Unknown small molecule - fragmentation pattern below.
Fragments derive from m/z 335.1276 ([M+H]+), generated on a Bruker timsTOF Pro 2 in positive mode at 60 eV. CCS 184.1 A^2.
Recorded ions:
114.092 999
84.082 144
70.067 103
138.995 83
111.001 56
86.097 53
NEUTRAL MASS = 334.1197
FORMULA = C16H19ClN4O2
GROUPS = amide, tertiary amine, benzene ring, morpholine, pyrazole, aryl chloride
SMILES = O=C(Nc1cnn(CCN2CCOCC2)c1)c1ccccc1Cl
